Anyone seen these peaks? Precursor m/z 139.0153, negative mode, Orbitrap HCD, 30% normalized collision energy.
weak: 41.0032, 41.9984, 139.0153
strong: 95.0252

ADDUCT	[M-H]-
FORMULA	C5H4N2O3
RDBE	5
GROUPS	carboxylic acid, pyrimidine
SMILES	O=C(O)c1cnc[nH]c1=O
